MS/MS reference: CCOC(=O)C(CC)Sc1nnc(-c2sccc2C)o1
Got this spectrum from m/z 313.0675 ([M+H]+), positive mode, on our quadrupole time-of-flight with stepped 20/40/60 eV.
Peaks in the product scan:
[(97.012 4%) C5H5S+ | (112.023 10%) | (122.007 26%) | (123.015 37%) | (124.022 18%) | (125.007 29%) | (128.984 7%) | (139.034 6%) C6H7N2S+ | (165.013 25%) C7H5N2OS+ | (199.000 23%) C7H7N2OS2+ | (207.059 100%) | (313.068 38%) C13H17N2O3S2+]
